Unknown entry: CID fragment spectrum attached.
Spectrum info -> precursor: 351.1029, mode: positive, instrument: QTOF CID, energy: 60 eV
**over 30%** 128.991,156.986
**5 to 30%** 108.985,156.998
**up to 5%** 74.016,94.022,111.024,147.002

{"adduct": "[M+H]+", "formula": "C16H16ClFN4O2", "smiles": "O=C(c1ccc(F)cc1Cl)N1CCN(c2nnc(C3CC3)o2)CC1"}
